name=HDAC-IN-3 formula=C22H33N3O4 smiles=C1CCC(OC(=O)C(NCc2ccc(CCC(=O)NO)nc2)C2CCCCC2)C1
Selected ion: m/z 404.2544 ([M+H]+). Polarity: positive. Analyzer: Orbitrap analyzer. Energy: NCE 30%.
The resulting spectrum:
146.0602 (7, C9H8NO+), 148.0757 (100, C9H10NO+), 156.1019 (3, C8H14NO2+), 161.0711 (10, C9H9N2O+), 163.0867 (21, C9H11N2O+), 303.1721 (8, C17H23N2O3+), 318.1851 (2), 371.2351 (4, C22H31N2O3+)
